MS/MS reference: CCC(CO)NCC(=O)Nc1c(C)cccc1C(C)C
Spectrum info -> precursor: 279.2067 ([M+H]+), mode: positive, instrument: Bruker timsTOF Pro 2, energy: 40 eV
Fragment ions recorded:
mass,rel. int. (%)
74.060,5
84.081,6
93.057,2
102.092,100
105.070,11
108.082,12
120.081,2
134.096,8
136.076,5
148.113,4
150.128,57
Ion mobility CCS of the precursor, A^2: 170.8
